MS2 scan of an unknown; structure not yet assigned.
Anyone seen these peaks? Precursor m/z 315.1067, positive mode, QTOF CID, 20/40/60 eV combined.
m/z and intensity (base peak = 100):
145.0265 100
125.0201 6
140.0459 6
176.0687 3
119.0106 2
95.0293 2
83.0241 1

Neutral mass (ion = [M+H]+): 315.1067 - 1.0073 = 314.0994 Da.
We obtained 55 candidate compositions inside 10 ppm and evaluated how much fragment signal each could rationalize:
C13H13F3N4O2 +1.2 ppm, 100%
C11H10N10O2 +1.9 ppm, 98%
C9H15N8O3P -3.3 ppm, 98%
C13H16F2N4OS -5.9 ppm, 100%
C15H14N4O4 -6.6 ppm, 98%
Rather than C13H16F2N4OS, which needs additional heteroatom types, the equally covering C13H13F3N4O2 is selected (+1.2 ppm, RDBE 8).
MS2 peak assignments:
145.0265 C7H4F3+, loss of C6H10N4O2
140.0459 C5H6N3O2+, loss of C8H8F3N
125.0201 C7H3F2+, loss of C6H11FN4O2
With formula C13H13F3N4O2, the structure that explains the spectrum is Cc1noc(CNC(=O)N(C)Cc2cc(F)c(F)c(F)c2)n1.
